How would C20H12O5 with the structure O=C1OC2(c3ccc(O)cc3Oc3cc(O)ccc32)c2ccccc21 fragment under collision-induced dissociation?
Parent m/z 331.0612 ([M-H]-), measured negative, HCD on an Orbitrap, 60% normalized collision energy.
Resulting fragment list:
285.055 | 100 "C19H9O3-"
41.003 | 16 "C2HO-"
243.080 | 10 "C18H11O-"
286.062 | 10 "C19H10O3-"
287.070 | 8 "C19H11O3-"
217.065 | 6
258.067 | 5 "C18H10O2-"
215.085 | 5
